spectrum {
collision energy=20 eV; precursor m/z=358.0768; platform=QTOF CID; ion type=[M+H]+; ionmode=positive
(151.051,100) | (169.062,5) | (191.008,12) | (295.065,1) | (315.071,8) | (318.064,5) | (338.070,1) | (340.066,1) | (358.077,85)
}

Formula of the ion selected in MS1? C15H15ClF2N3O3+
What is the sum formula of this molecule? C15H14ClF2N3O3
RDBE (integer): 9
Substructure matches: amide; benzene ring; imidazole; aryl chloride
Annotation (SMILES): O=C(NCc1cc(Cl)ccc1OC(F)F)c1cn2c(n1)COCC2
